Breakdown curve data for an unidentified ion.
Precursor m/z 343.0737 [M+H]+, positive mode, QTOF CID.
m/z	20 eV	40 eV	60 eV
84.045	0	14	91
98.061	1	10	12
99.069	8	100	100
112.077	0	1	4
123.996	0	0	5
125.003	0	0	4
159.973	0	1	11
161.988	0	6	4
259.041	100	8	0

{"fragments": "259.041 C11H13Cl2N2O+, 159.973 C6H4Cl2N+, 98.061 C5H8NO+, 84.045 C4H6NO+", "formula": "C14H16Cl2N4O2", "smiles": "Cc1noc(C2C(C)OCCN2Cc2ncc(Cl)cc2Cl)n1"}
